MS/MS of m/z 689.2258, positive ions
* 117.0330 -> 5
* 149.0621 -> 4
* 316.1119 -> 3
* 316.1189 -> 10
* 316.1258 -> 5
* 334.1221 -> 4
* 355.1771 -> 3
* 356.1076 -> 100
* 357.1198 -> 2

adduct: [2M+Na]+
formula: C15H18F3NO4
groups: carboxylic acid, amide, furan, trifluoromethyl
smiles: Cc1cc(CNC(=O)C2CCCC(C(F)(F)F)C2)oc1C(=O)O
instrument: Bruker timsTOF Pro 2
collision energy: 60 eV
ccs: 241.1
